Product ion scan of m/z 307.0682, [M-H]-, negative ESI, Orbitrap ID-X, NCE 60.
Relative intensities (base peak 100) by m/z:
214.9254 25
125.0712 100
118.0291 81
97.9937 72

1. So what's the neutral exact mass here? 308.0750
2. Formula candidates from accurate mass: C7H19Cl2FN6S (+0.6 ppm), C8H16F4N4S2 (+0.7 ppm), C15H17ClN2OS (+1.5 ppm); 33 CHNOPSFCl formulas within 5 ppm
3. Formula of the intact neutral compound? C15H17ClN2OS
4. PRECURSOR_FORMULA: C15H16ClN2OS-
5. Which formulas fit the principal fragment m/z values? 97.9937 C3H2N2S-
6. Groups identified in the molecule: amide; benzene ring; thiazole; aryl chloride
7. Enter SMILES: CCCCC(=O)Nc1ncc(Cc2ccccc2Cl)s1
